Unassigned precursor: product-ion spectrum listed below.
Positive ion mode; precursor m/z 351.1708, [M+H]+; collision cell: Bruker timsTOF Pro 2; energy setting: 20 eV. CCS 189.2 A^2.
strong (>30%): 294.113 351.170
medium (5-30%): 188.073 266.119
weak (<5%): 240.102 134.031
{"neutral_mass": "350.1630", "precursor_ion": "C21H23N2O3+", "formula": "C21H22N2O3", "rdbe": "12", "smiles": "CC1(C)CN(C(=O)c2cccc(C(=O)NC3CC3)c2)c2ccccc2O1", "name": "N-cyclopropyl-3-(2,2-dimethyl-3,4-dihydro-2H-1,4-benzoxazine-4-carbonyl)benzamide"}
